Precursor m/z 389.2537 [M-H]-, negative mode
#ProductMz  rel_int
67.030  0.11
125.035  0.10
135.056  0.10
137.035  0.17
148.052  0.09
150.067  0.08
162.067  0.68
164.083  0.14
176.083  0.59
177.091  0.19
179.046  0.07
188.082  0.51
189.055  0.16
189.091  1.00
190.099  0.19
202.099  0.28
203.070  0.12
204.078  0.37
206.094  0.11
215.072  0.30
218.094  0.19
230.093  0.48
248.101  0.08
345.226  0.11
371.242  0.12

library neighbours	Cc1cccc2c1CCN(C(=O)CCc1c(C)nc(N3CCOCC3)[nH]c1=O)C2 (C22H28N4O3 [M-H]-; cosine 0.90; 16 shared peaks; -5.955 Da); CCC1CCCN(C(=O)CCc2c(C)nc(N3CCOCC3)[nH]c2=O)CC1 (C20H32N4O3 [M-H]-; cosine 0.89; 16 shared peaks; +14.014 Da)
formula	C21H34N4O3
fragments	188.082 C10H10N3O-; 176.083 C9H10N3O-; 162.067 C8H8N3O-
smiles	CCCC1(C)CCCN(C(=O)CCc2c(C)nc(N3CCOCC3)[nH]c2=O)C1
instrument	Bruker timsTOF Pro 2
collision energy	60 eV
ccs	199.6
